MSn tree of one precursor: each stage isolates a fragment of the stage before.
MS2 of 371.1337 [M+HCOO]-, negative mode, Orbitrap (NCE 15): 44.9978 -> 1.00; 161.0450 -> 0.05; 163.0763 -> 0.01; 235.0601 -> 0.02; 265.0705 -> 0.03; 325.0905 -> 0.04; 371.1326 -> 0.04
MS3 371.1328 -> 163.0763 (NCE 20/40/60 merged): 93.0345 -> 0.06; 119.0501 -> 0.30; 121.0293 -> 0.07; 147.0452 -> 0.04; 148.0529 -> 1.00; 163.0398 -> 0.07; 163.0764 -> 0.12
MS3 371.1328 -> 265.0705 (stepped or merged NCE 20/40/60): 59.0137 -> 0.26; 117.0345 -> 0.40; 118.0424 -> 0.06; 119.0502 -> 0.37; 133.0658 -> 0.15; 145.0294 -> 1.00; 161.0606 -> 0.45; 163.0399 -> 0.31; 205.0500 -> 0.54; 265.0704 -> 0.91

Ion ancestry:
C17H23O9- -(C7H12O7)-> C10H11O2-
C17H23O9- -(C4H10O3)-> C13H13O6-
Formula	C16H22O7
Class	Organooxygen compounds / Carbohydrates and carbohydrate conjugates
Np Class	Shikimates and Phenylpropanoids / Phenylpropanoids (C6-C3) / Cinnamic acids and derivatives
Smiles	C=CCc1ccc(OC2OC(CO)C(O)C(O)C2O)c(OC)c1
Name	Eugenyl glucoside
Reported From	Sedum sarmentosum, Salvia officinalis, Helichrysum arenarium, Celosia argentea, among others
